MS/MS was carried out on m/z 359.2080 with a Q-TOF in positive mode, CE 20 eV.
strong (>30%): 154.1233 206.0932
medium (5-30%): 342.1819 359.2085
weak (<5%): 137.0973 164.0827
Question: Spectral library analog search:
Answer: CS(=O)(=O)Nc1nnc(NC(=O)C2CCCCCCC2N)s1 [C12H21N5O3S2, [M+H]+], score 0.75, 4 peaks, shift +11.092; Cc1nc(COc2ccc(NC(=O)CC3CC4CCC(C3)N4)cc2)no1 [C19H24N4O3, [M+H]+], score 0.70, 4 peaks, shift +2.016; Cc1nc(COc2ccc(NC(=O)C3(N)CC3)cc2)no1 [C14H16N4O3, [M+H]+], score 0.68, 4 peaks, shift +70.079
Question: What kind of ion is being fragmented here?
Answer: [M+H]+
Question: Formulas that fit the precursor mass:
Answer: C19H26N4O3 (+0.7 ppm), C17H28F2N4S (+1.3 ppm), C17H31N2O4P (-4.0 ppm), C18H31ClN2O3 (-4.5 ppm), C17H25F3N4O (+7.5 ppm); 44 CHNOPSFCl formulas within 10 ppm
Question: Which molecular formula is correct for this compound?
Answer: C19H26N4O3
Question: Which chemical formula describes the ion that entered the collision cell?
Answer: C19H27N4O3+
Question: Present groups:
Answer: amide, primary amine, benzene ring
Question: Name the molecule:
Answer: 2-[1-(aminomethyl)cyclohexyl]-N-{4-[(5-methyl-1,2,4-oxadiazol-3-yl)methoxy]phenyl}acetamide
Question: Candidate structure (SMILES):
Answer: Cc1nc(COc2ccc(NC(=O)CC3(CN)CCCCC3)cc2)no1
